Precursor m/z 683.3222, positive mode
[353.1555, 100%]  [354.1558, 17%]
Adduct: [2M+Na]+
Neutral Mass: 330.1667
Formula: C15H21F3N4O
Fragments: 353.1555 C15H21F3N4NaO+
Instrument: Bruker timsTOF Pro 2
Collision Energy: stepped 20/40/60 eV
Ccs: 244.0
